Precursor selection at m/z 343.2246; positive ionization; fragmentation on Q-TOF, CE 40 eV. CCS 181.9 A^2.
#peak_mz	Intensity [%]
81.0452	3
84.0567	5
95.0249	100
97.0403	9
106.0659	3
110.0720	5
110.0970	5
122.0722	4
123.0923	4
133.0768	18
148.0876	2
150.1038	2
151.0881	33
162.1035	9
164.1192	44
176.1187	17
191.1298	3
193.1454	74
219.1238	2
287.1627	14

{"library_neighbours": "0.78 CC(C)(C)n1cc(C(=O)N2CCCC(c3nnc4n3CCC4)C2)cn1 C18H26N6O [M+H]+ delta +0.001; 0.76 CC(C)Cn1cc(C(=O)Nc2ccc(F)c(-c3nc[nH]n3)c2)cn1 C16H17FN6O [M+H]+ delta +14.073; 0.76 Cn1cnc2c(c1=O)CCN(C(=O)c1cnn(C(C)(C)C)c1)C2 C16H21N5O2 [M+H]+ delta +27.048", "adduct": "[M+H]+", "formula": "C18H26N6O", "fragments": "193.1454 C10H17N4+; 164.1192 C9H14N3+; 151.0881 C8H11N2O+; 133.0768 C8H9N2+; 95.0249 C4H3N2O+", "smiles": "Cc1n[nH]c(C2CN(C(=O)c3ccnn3CC(C)C)CC2C2CC2)n1"}
